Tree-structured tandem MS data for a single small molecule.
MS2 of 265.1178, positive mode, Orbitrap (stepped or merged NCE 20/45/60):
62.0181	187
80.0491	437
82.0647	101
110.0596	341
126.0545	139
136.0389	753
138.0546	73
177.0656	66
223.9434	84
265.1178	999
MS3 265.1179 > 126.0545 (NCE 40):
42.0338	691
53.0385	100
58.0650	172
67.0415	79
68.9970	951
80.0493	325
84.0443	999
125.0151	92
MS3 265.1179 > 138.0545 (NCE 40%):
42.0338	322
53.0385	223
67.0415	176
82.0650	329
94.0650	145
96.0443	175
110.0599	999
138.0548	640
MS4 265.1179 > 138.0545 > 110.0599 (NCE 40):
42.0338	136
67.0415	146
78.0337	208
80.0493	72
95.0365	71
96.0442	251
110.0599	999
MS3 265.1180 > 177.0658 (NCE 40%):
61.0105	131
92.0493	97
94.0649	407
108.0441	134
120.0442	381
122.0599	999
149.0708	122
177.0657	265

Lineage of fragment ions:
C13H17N2O4+ -(C7H9NO2)-> C6H8NO2+
C13H17N2O4+ -(C6H9NO2)-> C7H8NO2+ -(CO)-> C6H8NO+
C13H17N2O4+ -(C4H8O2)-> C9H9N2O2+
adduct	[M+H]+
formula	C13H16N2O4
smiles	Cn1ccc(C(=O)N2CCC(C(=O)O)CC2)cc1=O
